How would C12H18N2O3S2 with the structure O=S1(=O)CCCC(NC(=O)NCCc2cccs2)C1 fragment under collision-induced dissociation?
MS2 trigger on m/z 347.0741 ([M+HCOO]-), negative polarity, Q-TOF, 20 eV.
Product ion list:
30-100%: 131.017 / 191.050 / 301.068
5-30%: 148.044 / 169.044 / 347.073
Ion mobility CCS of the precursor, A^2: 183.4
